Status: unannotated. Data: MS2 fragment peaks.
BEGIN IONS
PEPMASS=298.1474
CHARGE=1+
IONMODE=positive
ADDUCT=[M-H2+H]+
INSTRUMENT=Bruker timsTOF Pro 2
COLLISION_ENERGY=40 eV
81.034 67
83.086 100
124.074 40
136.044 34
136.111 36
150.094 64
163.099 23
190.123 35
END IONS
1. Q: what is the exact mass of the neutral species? 299.1555
2. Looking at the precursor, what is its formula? C15H24NO3S+
3. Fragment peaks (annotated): 124.074 C7H10NO+, 83.086 C6H11+, 81.034 C5H5O+
4. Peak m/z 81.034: C5H5O+
5. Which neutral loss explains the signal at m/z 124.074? C8H14O2S
6. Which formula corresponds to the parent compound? C15H25NO3S
7. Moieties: amide, sulfone
8. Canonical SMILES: C=CCCC(=O)N(C1CCCCC1)C1CCS(=O)(=O)C1
